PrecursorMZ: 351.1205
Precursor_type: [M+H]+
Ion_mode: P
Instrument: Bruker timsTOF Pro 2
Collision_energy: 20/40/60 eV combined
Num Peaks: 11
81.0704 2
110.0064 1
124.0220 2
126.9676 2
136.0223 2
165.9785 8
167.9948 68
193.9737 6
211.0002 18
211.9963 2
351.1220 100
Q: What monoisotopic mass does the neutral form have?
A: 350.1123
Q: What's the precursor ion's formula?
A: C17H23N2O2S2+
Q: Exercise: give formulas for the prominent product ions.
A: 211.0002 C8H7N2OS2+; 193.9737 C8H4NOS2+; 167.9948 C7H6NS2+; 165.9785 C7H4NS2+
Q: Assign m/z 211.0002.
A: C8H7N2OS2+
Q: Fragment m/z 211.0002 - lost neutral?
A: C9H16O
Q: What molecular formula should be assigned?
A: C17H22N2O2S2
Q: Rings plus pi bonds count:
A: 8
Q: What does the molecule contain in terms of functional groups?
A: amide, alcohol, thiophene, thiazole
Q: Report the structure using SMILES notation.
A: O=C(NC(CCO)C1CCCCC1)c1cnc(-c2ccsc2)s1
